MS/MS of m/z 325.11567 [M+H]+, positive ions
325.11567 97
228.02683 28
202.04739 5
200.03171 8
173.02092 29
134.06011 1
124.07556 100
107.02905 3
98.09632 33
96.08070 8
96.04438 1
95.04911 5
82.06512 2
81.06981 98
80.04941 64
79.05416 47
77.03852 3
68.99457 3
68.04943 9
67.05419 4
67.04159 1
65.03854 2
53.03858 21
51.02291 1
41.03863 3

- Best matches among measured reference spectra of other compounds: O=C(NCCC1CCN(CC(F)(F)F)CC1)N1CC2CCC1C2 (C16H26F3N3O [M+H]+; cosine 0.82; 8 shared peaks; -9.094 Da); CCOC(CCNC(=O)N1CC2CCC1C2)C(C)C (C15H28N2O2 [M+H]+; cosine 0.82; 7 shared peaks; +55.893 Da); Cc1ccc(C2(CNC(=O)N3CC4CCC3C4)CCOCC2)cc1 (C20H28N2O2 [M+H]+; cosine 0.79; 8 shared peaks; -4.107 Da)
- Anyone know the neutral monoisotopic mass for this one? 324.1086
- Predicted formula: C16H15F3N2O2
- Interpreted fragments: 228.02683 C10H5F3NO2+, 124.07556 C7H10NO+, 98.09632 C6H12N+, 81.06981 C6H9+, 80.04941 C5H6N+, 79.05416 C6H7+, 68.04943 C4H6N+, 53.03858 C4H5+
- Structure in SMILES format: O=C(c1cc2ccc(OC(F)(F)F)cc2[nH]1)N1CC2CCC1C2
- Which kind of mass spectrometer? Orbitrap ID-X, MSn scans merged into one pseudo-MS2
- Collision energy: NCE 20/30/40/60 merged
